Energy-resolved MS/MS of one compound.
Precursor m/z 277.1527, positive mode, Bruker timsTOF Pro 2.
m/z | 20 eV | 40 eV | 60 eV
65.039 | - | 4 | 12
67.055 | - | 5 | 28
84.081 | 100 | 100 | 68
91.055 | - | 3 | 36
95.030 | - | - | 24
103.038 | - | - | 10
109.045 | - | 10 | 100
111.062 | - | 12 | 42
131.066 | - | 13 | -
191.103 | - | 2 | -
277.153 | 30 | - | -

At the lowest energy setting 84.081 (C5H10N+) is the base peak; at the highest, 109.045 (C7H6F+) is.
ADDUCT	[M+H-H2O]+
FRAGMENTS	131.066 C7H9F2+, 109.045 C7H6F+, 84.081 C5H10N+, 67.055 C5H7+, 65.039 C5H5+
FORMULA	C13H21F3N2O2
SMILES	CC1(O)CC(NC(=O)NC(C2CCCC2)C(F)(F)F)C1
